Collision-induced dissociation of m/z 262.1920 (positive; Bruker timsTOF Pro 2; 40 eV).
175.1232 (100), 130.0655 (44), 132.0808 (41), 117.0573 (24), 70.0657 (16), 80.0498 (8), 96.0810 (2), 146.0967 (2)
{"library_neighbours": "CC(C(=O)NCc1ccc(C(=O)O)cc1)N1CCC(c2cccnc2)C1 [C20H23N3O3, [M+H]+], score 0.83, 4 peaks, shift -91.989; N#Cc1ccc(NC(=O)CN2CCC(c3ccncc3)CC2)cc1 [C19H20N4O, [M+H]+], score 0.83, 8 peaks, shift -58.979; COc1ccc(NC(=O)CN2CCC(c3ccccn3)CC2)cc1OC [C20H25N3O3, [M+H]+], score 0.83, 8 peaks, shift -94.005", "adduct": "[M+H]+", "neutral_mass": "261.1841", "candidate_formulas": "C12H24FN3O2 (-2.0 ppm), C15H23N3O (+2.3 ppm), C13H28NO2P (-4.0 ppm), C14H28ClNO (-4.7 ppm), C8H20FN9 (+8.2 ppm)", "formula": "C15H23N3O", "fragments": "175.1232 C11H15N2+; 132.0808 C9H10N+; 130.0655 C9H8N+", "smiles": "CCCNC(=O)CN1CCC(c2ccncc2)CC1"}
